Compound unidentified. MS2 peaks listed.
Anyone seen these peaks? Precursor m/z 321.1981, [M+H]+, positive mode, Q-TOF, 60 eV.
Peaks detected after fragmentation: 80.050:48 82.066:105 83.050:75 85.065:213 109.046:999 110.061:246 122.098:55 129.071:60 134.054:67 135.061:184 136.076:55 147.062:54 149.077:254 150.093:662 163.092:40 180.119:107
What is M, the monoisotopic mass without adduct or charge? 320.1900
Do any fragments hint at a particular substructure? 109.046 = fluorobenzyl
Give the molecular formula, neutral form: C18H25FN2O2
Rings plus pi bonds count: 7
Does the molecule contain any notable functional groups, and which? amide, methoxy, secondary amine, benzene ring, piperidine, pyrrolidine, aryl fluoride
Tentative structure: COC1(C(=O)N2CCC(Cc3ccc(F)cc3)C2)CCNCC1
